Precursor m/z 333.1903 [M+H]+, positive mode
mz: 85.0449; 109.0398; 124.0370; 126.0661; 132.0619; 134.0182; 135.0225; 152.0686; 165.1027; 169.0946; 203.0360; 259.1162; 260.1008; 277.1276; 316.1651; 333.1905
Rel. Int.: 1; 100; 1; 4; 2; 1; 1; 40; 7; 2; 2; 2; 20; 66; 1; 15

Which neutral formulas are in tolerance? C10H21FN10O2 (-0.8 ppm), C15H23F3N4O (+1.9 ppm), C11H25N8O2P (-2.4 ppm), C15H29ClN4S (+8.7 ppm); 28 CHNOPSFCl formulas within 10 ppm
Which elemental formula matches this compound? C15H23F3N4O
Can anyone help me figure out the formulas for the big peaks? 277.1276 C11H16F3N4O+, 152.0686 C6H9F3N+, 109.0398 C5H5N2O+
Which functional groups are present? amide; primary amine; piperidine; pyrazole; trifluoromethyl
Proposed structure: Cc1cc(C(=O)N2CC(N)CCC2C(F)(F)F)nn1C(C)(C)C
Name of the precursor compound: 1-(1-tert-butyl-5-methyl-1H-pyrazole-3-carbonyl)-6-(trifluoromethyl)piperidin-3-amine
Which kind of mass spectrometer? Bruker timsTOF Pro 2
Energy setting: 20/40/60 eV combined
Collision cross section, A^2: 176.0
